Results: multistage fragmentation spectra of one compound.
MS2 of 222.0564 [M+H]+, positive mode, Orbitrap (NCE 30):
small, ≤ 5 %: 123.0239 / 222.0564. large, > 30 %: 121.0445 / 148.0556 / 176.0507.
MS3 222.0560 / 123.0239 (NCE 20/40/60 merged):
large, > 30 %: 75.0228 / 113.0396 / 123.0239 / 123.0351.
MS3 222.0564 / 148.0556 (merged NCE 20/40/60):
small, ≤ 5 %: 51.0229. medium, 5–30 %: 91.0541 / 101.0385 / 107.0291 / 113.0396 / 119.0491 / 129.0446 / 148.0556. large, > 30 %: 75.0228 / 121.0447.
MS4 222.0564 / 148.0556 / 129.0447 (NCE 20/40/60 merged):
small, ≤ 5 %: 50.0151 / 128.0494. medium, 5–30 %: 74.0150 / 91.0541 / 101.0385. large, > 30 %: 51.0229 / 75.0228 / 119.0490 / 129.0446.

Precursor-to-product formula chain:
C11H9FNO3+, minus C2H2O3 gives C9H7FN+
FORMULA	C11H8FNO3
SMILES	O=C(O)Cc1coc(-c2ccc(F)cc2)n1
